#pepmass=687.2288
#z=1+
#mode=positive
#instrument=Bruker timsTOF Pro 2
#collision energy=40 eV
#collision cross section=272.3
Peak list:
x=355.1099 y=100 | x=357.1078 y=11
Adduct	[2M+Na]+
Neutral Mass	332.1195
Formula	C17H20N2O3S
